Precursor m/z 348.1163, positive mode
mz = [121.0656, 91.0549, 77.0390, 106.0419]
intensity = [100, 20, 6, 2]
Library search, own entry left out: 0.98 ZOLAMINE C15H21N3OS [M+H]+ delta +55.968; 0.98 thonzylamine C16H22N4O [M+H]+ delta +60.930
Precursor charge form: [M+H]+
Monoisotopic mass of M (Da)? 347.1081
Deduce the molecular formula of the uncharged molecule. C17H15F2N3O3
Major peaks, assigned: 77.0390 C6H5+
Indicative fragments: 77.0390 = phenyl
Proposed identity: 5-[3-(difluoromethoxy)phenyl]-N-[(3-methoxyphenyl)methyl]-1,3,4-oxadiazol-2-amine
Structure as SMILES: c1ccc(OC)cc1CNc1nnc(-c2cccc(OC(F)F)c2)o1
MS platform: Bruker timsTOF Pro 2
Which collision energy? 40 eV
Collision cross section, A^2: 183.7
